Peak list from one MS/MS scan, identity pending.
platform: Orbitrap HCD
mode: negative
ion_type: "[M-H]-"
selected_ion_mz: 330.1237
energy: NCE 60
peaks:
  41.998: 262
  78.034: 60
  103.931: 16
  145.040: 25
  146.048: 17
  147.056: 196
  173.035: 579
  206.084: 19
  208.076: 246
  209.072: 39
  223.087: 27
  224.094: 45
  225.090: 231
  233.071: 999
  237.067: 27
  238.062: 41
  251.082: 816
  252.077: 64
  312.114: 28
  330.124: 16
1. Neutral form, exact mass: 331.1321
2. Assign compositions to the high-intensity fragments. 251.082 C15H11N2O2-; 233.071 C15H9N2O-; 173.035 C9H5N2O2-
3. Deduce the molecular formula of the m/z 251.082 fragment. C15H11N2O2-
4. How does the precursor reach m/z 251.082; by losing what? C5H5N
5. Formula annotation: C20H17N3O2
6. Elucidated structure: C(=O)(Nc1ccc(NC(=O)c2ccccc2)c(C)c1)c1ccncc1
7. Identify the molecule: N-[4-(benzoylamino)-3-methylphenyl]isonicotinamide
